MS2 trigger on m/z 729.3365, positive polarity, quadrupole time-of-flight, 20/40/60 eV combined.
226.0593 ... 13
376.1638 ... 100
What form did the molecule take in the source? [2M+Na]+
Best-fit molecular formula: C20H23N3O3
Structural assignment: CCC(C)c1ccccc1OCC(=O)N1CC(=O)Nc2c(C)ccnc21
